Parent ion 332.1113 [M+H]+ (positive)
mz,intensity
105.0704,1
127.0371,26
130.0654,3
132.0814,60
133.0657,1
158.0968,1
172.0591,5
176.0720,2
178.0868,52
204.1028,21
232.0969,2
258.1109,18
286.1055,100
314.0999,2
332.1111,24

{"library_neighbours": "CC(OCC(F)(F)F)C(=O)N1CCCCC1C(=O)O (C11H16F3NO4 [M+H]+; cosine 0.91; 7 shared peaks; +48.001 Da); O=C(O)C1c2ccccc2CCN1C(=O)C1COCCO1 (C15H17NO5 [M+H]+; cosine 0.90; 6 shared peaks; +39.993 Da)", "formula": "C15H16F3NO4", "neutral_losses": "CH2O2 (formic acid (or H2O + CO)) to 286.1055", "smiles": "C1c2ccccc2CN(C(=O)C(C)OCC(F)(F)F)C1C(=O)O", "instrument": "Bruker timsTOF Pro 2", "collision_energy": "20 eV", "ccs": "166.6"}
